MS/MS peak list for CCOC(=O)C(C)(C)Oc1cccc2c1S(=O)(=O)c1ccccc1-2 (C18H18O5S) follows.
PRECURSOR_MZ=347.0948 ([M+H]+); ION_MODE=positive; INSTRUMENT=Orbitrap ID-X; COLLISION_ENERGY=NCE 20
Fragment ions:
87.0436 Th, 0.27 "C4H7O2+"
115.0749 Th, 0.49 "C6H11O2+"
233.0267 Th, 1.00 "C12H9O3S+"
273.0582 Th, 0.04 "C15H13O3S+"
